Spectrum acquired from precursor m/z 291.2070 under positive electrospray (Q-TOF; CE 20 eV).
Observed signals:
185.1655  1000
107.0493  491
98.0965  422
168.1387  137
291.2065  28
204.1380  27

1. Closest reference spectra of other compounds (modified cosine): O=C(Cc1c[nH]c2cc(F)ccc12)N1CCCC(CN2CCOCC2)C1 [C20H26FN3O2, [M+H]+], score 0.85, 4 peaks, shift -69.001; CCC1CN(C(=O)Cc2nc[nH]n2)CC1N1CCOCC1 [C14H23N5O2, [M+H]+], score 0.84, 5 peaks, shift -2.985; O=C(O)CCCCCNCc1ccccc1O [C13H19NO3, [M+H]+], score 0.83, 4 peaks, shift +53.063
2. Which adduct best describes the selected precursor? [M+H]+
3. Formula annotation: C17H26N2O2
4. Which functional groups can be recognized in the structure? amide, phenol, secondary amine, benzene ring
5. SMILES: CCCNC(=O)C1(NCc2ccc(O)cc2)CCCCC1
